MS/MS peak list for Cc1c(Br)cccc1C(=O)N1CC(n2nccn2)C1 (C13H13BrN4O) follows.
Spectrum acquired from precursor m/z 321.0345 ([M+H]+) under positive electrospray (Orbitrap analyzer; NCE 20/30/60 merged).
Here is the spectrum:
{"data": {"89.0383": [3, "C7H5+"], "90.0461": [11, "C7H6+"], "108.0566": 3, "168.9647": [51, "C7H6Br+"], "186.9752": 2, "196.9596": [100, "C8H6BrO+"], "321.0344": [9, "C13H14BrN4O+"]}}
